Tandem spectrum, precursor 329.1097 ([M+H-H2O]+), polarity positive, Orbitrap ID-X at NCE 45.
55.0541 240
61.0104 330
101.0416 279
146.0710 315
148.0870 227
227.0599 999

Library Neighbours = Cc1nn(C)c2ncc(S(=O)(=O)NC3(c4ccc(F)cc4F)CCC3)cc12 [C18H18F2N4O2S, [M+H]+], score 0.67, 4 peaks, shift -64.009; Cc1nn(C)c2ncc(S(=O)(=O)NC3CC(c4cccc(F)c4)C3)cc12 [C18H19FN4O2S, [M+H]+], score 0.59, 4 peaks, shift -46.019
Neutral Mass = 346.1133
Formula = C13H22N4O3S2
Groups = alcohol; sulfonamide; thioether
Smiles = CSCC(C)(O)CNc1ccc(S(=O)(=O)NCC2CC2)nn1
